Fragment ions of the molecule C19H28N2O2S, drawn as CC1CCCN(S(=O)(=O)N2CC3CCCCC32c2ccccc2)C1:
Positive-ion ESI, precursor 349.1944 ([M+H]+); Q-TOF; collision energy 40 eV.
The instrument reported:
84.082;7
91.055;36
98.097;100
117.070;7
129.071;40
143.086;8
162.059;45
191.086;55
